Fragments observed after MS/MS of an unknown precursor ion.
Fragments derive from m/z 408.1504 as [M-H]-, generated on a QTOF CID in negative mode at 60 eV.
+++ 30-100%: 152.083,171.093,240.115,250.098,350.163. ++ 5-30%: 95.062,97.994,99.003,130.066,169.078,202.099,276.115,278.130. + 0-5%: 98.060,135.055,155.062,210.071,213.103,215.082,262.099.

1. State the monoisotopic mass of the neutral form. 409.1572
2. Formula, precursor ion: C21H22N5O2S-
3. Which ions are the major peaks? 240.115 C14H14N3O-, 171.093 C11H11N2-, 152.083 C7H10N3O-
4. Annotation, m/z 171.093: C11H11N2-
5. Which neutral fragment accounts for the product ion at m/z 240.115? C7H8N2OS
6. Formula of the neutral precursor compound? C21H23N5O2S
7. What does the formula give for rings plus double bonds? 13
8. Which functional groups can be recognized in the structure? amide; benzene ring; piperidine; pyrazole; thiazole
9. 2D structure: Cc1nn(-c2ccccc2)c(C)c1C(=O)N1CCCC(C(=O)Nc2nccs2)C1
10. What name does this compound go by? 1-(3,5-dimethyl-1-phenyl-1H-pyrazole-4-carbonyl)-N-(1,3-thiazol-2-yl)piperidine-3-carboxamide
